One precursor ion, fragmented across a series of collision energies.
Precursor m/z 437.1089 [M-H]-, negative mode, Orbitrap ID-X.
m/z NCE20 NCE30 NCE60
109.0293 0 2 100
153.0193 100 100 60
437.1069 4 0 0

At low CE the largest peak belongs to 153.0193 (C7H5O4-); by high CE, 109.0293 (C6H5O2-) is largest.
Which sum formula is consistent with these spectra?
C20H22O11
Substance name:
Oreganol
Elucidated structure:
O=C(OCc1ccc(OC2OC(CO)C(O)C(O)C2O)c(O)c1)c1ccc(O)c(O)c1
